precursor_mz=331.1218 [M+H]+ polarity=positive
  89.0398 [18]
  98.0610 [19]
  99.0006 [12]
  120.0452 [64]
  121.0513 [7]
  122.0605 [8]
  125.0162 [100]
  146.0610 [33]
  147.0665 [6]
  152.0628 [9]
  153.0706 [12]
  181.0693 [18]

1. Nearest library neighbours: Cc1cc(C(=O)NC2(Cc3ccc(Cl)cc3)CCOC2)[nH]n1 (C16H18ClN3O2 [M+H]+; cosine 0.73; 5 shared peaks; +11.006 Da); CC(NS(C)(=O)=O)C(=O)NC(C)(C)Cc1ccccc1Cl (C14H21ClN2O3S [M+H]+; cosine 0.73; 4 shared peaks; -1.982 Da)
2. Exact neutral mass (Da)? 330.1135
3. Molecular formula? C18H19ClN2O2
4. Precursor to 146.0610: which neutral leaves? C9H12ClNO
5. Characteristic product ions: 125.0162 = chlorobenzyl
6. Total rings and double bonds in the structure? 10
7. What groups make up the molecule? lactam, aniline nitrogen, benzene ring, aryl chloride
8. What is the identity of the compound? 3-({2-[(3-chlorophenyl)methoxy]phenyl}amino)-1-methylpyrrolidin-2-one
9. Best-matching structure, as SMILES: CN1CCC(Nc2ccccc2OCc2cccc(Cl)c2)C1=O
10. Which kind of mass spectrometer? Bruker timsTOF Pro 2
11. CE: 60 eV
12. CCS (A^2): 173.1
